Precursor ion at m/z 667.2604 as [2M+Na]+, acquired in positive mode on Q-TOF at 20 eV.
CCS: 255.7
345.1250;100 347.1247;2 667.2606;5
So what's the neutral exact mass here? 322.1351
What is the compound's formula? C16H22N2O3S
How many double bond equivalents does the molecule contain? 7
